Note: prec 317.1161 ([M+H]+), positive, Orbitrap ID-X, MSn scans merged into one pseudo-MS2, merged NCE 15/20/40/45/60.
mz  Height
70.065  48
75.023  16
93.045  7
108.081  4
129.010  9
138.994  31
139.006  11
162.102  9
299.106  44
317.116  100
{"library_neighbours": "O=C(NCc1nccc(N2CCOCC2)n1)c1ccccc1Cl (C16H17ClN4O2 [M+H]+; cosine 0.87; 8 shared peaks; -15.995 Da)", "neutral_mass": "316.1091", "candidate_formulas": "C11H22F2N2O2S2 (-0.8 ppm), C16H17ClN4O (-0.8 ppm), C9H16F4N6S (-1.6 ppm), C13H17F5O3 (-3.0 ppm), C17H12N6O (+4.9 ppm); 30 CHNOPSFCl formulas within 5 ppm", "formula": "C16H17ClN4O", "fragments": "299.106 C16H16ClN4+; 162.102 C9H12N3+; 138.994 C7H4ClO+; 108.081 C7H10N+; 93.045 C5H5N2+; 75.023 C6H3+; 70.065 C4H8N+", "diagnostic_ions": "70.065 = pyrrolinium (proline/pyrrolidine immonium)", "rdbe": "10", "smiles": "O=C(NCc1nccc(N2CCCC2)n1)c1cccc(Cl)c1"}
